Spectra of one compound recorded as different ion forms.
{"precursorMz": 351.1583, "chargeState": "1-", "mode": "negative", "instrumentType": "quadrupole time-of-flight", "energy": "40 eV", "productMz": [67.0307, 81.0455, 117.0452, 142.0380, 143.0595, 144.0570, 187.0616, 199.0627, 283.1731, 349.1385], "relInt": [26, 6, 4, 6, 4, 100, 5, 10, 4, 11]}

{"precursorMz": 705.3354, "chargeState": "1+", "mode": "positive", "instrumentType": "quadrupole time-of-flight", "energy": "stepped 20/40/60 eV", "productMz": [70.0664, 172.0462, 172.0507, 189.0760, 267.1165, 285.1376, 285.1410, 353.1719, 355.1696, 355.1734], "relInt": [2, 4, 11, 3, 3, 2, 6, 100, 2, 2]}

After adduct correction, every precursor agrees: 352.1656 from 351.1583 as [M-H]-; 352.1641 from 705.3354 as [2M+H]+.
{"formula": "C18H20N6O2", "fragments": "from the [M-H]- precursor, 199.0627 C10H7N4O-, 187.0616 C9H7N4O-, 144.0570 C8H6N3-, 81.0455 C4H5N2-, 67.0307 C3H3N2-", "smiles": "C1(NC(=O)c2ccc(-n3cnnc3)cc2)CC(Cn2ccnc2)CC1O", "name": "rac-N-[(1R,2R)-2-hydroxy-4-[(1H-imidazol-1-yl)methyl]cyclopentyl]-4-(4H-1,2,4-triazol-4-yl)benzamide"}
